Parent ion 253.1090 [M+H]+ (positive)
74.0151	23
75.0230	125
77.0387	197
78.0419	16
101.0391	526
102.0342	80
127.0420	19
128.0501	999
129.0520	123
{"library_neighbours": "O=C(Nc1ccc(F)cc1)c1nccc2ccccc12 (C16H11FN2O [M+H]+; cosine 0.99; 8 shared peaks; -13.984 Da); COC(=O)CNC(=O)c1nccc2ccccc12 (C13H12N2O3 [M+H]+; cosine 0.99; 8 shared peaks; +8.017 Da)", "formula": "C14H12N4O", "fragments": "128.0501 C9H6N+; 77.0387 C6H5+", "groups": "amide, benzene ring, pyridine, pyrazole", "smiles": "Cn1ccc(NC(=O)c2ccc3ccccc3n2)n1", "name": "N-(1-methyl-1H-pyrazol-3-yl)quinoline-2-carboxamide", "instrument": "Bruker timsTOF Pro 2", "collision_energy": "60 eV", "ccs": "156.8"}
